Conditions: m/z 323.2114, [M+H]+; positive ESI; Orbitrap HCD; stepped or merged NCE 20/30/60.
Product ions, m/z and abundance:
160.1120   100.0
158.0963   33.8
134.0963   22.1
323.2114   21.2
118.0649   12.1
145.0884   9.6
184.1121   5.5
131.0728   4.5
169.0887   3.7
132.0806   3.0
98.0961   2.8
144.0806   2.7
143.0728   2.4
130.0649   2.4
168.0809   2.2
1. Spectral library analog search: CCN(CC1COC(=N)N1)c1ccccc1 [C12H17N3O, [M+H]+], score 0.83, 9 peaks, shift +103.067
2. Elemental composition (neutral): C21H26N2O
3. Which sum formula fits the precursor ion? C21H27N2O+
4. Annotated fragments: 160.1120 C11H14N+, 158.0963 C11H12N+, 134.0963 C9H12N+
5. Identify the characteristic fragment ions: 130.0649 = indolylmethyl (quinolinium)
6. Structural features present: alcohol; aniline nitrogen; benzene ring; indole
7. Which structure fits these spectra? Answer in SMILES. c1(C)c(C)n(CC(O)CNc2ccc(C)c(C)c2)c2ccccc12
